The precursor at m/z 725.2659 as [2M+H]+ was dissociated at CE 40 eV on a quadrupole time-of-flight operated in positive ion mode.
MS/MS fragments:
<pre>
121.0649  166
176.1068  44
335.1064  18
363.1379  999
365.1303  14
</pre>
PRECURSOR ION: C36H45N4O8S2+
FRAGMENTS: 176.1068 C11H14NO+, 121.0649 C8H9O+
FORMULA: C18H22N2O4S
RDBE: 9
SMILES: S(=O)(=O)(c1ccc(OCC)nc1)N(Cc1ccccc1OC)C1CC1
NAME: N-cyclopropyl-6-ethoxy-N-[(2-methoxyphenyl)methyl]pyridine-3-sulfonamide
